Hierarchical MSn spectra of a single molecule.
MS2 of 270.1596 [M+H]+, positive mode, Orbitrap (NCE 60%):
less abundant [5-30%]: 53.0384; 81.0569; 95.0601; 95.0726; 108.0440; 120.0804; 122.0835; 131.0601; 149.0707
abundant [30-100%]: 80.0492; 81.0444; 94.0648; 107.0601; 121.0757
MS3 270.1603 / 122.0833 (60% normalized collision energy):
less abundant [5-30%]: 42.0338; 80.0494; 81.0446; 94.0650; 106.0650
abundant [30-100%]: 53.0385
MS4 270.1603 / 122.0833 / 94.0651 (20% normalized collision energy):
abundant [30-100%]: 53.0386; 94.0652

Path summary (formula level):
C16H20N3O+, minus C9H10NO gives C7H10N2+, minus CH2N gives C6H8N+
What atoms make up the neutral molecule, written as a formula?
C16H19N3O
Translate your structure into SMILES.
Cc1ccc(NC(=O)C2CC2c2cncn2C)cc1C
